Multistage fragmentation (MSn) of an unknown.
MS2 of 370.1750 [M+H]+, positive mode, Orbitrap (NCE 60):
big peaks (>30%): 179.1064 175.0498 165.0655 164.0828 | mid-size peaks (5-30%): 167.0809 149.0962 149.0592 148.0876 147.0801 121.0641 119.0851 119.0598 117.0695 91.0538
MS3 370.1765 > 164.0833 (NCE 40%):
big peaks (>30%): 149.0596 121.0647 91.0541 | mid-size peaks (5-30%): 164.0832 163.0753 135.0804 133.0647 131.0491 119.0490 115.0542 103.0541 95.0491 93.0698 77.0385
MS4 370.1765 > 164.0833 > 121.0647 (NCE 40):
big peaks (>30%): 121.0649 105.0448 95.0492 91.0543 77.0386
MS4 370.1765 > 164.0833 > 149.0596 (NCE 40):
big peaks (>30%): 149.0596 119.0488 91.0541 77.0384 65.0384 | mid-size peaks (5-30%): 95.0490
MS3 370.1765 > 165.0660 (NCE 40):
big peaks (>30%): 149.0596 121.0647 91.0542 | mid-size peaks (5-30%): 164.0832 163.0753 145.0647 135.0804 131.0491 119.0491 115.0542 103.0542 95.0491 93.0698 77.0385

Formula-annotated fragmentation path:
C20H24N3O4+ -(C10H12N3O2)-> C10H12O2+ -(C2H3O)-> C8H9O+
C20H24N3O4+ -(C10H12N3O2)-> C10H12O2+ -(CH3)-> C9H9O2+
{"formula": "C20H23N3O4", "smiles": "COc1cc(C)c(C(C)NC(=O)c2ccc3[nH]c(=O)n(C)c3c2)cc1OC", "name": "N-[1-(4,5-dimethoxy-2-methylphenyl)ethyl]-3-methyl-2-oxo-2,3-dihydro-1H-1,3-benzodiazole-5-carboxamide"}
